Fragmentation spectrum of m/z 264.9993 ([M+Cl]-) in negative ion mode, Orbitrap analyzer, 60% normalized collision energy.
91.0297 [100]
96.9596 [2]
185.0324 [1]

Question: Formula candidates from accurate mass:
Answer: C7H10N4OS2 (+1.3 ppm), C9H5F3N2O2 (-1.8 ppm), C10H9F2O2P (-4.0 ppm); 11 CHNOPSFCl formulas within 5 ppm
Question: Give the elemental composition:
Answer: C9H5F3N2O2
Question: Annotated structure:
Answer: O=C(O)c1cccn2cc(C(F)(F)F)nc12
Question: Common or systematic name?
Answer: 2-(Trifluoromethyl)imidazo[1,2-a]pyridine-8-carboxylic acid
